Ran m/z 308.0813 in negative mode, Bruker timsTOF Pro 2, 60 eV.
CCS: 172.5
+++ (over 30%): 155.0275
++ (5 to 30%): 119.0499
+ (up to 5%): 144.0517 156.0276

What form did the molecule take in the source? [M-H]-. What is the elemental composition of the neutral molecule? C14H16ClN3O3. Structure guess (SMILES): CCc1nonc1NC(=O)COc1cc(C)c(Cl)c(C)c1.
